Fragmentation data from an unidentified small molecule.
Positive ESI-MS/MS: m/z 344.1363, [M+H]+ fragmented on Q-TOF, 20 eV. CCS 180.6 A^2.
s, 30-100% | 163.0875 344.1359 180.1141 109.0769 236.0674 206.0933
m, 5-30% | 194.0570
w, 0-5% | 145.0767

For [M+H]+ the neutral molecule weighs 344.1363 - 1.0073 = 343.1290.
Formula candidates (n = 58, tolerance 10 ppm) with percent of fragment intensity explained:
C13H18FN5O5 -0.5 ppm, 100%
C14H22N3O5P -2.0 ppm, 100%
C16H17N5O4 +2.8 ppm, 100%
C11H18ClN9O2 +5.3 ppm, 100%
C10H18N9O3P +5.8 ppm, 100%
Candidate C16H17N5O4 preferred (+2.8 ppm, RDBE 11); candidates such as C13H18FN5O5 achieve the same coverage only with more heteroatom kinds.
Main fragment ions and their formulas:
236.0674 C10H10N3O4+, loss of C6H8N2
206.0933 C10H12N3O2+, loss of C6H6N2O2
194.0570 C8H8N3O3+, loss of C8H10N2O
180.1141 C9H14N3O+, loss of C7H4N2O3
163.0875 C9H11N2O+, loss of C7H7N3O3
145.0767 C9H9N2+, loss of C7H9N3O4
109.0769 C6H9N2+, loss of C10H9N3O4
The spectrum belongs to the C16H17N5O4 compound Cc1cccc(NC(=O)CCNC(=O)Nc2cccc([N+](=O)[O-])c2)n1.
